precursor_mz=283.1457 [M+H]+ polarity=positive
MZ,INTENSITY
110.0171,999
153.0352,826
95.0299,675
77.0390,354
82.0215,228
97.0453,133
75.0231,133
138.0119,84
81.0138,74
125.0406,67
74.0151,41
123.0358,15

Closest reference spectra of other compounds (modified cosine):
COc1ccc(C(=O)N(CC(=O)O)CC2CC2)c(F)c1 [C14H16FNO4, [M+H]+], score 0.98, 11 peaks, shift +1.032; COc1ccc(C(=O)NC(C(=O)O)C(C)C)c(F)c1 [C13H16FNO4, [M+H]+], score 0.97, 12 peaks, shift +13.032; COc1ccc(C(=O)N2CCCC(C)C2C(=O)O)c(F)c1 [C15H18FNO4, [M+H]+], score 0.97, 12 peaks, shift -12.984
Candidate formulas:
C16H23ClO2 (-0.8 ppm), C14H19FN2O3 (+1.6 ppm), C12H21F3N2S (+2.4 ppm), C9H20ClFN6O (+4.6 ppm); 23 CHNOPSFCl formulas within 10 ppm
Anyone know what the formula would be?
C14H19FN2O3
Sum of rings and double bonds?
6
Structural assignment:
Fc1cc(OC)ccc1C(=O)N1CCN(CCO)CC1
MS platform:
Bruker timsTOF Pro 2
Energy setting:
60 eV
Collision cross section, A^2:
168.1
